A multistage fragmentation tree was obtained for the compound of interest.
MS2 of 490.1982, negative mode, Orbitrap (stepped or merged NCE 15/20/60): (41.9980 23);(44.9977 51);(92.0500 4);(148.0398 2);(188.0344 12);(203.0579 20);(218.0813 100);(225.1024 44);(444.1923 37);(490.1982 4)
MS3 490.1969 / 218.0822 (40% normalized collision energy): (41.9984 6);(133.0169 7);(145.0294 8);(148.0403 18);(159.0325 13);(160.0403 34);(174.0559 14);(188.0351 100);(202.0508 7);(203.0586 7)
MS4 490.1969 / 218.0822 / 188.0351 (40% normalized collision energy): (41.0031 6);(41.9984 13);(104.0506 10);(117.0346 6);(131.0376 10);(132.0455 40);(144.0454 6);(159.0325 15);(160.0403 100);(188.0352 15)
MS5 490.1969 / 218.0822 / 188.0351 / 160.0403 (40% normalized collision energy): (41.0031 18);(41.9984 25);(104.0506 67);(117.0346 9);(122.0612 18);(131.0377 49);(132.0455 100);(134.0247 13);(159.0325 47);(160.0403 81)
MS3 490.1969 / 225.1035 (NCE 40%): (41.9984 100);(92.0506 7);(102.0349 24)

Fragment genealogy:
C27H28N3O6-, minus C15H16N2O3 gives C12H12NO3-, minus C2H6 gives C10H6NO3-, minus CO gives C9H6NO2-
C27H28N3O6-, minus C13H15NO5 gives C14H13N2O-
1. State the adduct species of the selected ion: [M+HCOO]-
2. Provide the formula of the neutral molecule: C26H27N3O4
3. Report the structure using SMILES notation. N(C(=O)NC1CC(=O)N(c2ccc(OC)c(OC)c2)C1)C(c1ccccc1)c1ccccc1
